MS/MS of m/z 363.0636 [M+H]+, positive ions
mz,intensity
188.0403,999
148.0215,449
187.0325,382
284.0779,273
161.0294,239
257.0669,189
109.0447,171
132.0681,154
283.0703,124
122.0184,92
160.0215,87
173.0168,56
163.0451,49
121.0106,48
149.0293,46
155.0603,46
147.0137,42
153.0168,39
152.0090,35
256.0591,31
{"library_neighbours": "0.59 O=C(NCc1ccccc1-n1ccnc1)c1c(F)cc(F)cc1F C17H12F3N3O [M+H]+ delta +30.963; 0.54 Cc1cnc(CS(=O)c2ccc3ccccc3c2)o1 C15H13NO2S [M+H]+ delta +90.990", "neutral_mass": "362.0559", "formula": "C17H15FN2O2S2", "precursor_ion": "C17H16FN2O2S2+", "fragments": "284.0779 C16H13FN2S+, 188.0403 C10H8N2S+, 187.0325 C10H7N2S+, 161.0294 C9H7NS+, 109.0447 C7H6F+", "smiles": "CS(=O)(=O)Nc1ccc(-c2csc(Cc3ccc(F)cc3)n2)cc1", "instrument": "Orbitrap ID-X", "collision_energy": "NCE 60%"}
